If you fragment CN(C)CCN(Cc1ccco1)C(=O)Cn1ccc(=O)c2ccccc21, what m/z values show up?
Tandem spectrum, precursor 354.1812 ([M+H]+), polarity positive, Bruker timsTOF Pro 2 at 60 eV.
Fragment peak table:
M/Z | relative abundance | annotation
209.1284 | 0.024 | C11H17N2O2+
186.0553 | 0.180 | C11H8NO2+
158.0607 | 0.356 | C10H8NO+
131.0491 | 0.039 | 
130.0657 | 0.661 | C9H8N+
129.1027 | 1.000 | C6H13N2O+
128.0497 | 0.033 | C9H6N+
114.0789 | 0.120 | C5H10N2O+
113.0711 | 0.065 | C5H9N2O+
104.0496 | 0.042 | C7H6N+
103.0546 | 0.106 | 
99.0918 | 0.030 | C5H11N2+
85.0767 | 0.037 | C4H9N2+
81.0339 | 0.269 | C5H5O+
77.0385 | 0.070 | C6H5+
72.0811 | 0.096 | C4H10N+
